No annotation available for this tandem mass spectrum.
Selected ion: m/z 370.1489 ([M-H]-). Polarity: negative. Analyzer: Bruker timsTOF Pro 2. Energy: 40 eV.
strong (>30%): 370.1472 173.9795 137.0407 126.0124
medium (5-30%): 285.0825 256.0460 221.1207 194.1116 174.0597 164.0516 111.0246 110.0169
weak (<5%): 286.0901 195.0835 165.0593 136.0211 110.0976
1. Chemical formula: C18H26FNO4S
2. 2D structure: N(C1CCCC1(C)C)S(=O)(=O)c1ccc(OC2CCOCC2)c(F)c1
